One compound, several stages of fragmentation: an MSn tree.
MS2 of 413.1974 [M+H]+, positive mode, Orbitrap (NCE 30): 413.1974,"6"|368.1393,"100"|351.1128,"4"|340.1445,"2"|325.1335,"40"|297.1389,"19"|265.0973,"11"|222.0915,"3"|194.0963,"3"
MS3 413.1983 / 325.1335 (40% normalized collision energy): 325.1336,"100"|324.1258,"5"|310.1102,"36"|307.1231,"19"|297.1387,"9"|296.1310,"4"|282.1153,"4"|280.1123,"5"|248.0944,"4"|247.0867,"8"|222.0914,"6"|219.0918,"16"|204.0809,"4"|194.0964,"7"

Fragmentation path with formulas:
C25H25N4O2+, minus C3H8N2O gives C22H17N2O+
Formula: C25H24N4O2
Smiles: c1ccc(C(=Nc2cccc(CN(C)C)c2)c2c(O)[nH]c3cc(C(N)=O)ccc23)cc1
